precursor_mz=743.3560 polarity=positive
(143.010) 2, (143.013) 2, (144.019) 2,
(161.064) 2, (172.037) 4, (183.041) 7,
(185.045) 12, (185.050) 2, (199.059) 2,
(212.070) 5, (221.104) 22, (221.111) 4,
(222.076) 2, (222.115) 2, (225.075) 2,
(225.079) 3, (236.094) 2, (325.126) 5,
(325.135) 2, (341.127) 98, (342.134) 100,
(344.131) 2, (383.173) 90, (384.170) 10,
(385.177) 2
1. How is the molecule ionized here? [2M+Na]+
2. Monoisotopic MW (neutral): 360.1838
3. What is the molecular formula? C23H24N2O2
4. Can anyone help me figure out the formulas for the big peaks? 383.173 C23H24N2NaO2+, 342.134 C20H19N2NaO2+, 341.127 C20H18N2NaO2+, 221.104 C13H14N2Na+, 172.037 C8H7NNaO2+
5. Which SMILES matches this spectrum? C=CCOc1ccccc1C(=O)N1CCC(c2c[nH]c3ccccc23)CC1
6. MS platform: Bruker timsTOF Pro 2
7. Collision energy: 60 eV
8. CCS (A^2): 274.8
